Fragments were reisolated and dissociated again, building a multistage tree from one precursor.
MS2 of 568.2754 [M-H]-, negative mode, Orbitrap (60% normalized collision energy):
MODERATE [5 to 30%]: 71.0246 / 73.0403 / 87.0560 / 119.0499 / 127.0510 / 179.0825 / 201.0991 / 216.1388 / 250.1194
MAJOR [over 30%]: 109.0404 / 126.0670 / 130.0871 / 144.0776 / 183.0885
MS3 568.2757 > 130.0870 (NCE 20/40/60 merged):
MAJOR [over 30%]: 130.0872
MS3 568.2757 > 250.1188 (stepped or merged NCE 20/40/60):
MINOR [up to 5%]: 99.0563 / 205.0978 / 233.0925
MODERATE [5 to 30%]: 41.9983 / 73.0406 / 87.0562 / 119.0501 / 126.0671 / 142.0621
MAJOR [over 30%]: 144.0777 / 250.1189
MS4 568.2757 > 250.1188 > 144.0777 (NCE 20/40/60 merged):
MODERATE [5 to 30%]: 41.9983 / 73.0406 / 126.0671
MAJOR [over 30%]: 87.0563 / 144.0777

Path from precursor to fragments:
C29H38N5O7- -(C23H26N4O5)-> C6H12NO2-
C29H38N5O7- -(C17H22N2O4)-> C12H16N3O3- -(C7H6O)-> C5H10N3O2-
formula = C29H39N5O7
smiles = CC(C)CC(NC(=O)C(Cc1ccccc1)NC(=O)CNC(=O)C(C)NC(=O)C(N)Cc1ccc(O)cc1)C(=O)O
name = DADLE
